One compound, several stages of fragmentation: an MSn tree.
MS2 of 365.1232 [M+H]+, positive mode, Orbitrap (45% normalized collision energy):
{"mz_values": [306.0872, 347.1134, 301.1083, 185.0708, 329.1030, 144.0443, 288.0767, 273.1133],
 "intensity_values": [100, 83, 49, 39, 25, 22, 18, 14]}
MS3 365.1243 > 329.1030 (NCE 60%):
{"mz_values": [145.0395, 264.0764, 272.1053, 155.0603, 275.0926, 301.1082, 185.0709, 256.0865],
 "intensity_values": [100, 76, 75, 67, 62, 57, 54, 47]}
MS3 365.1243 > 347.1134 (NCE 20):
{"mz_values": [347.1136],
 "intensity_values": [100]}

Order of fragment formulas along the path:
C19H17N4O4+ -(H4O2)-> C19H13N4O2+
C19H17N4O4+ -(H2O)-> C19H15N4O3+
{"formula": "C19H16N4O4", "smiles": "c1(Nc2cccc(C(=O)O)c2)nc(C)cc(Nc2ccccc2C(=O)O)n1"}
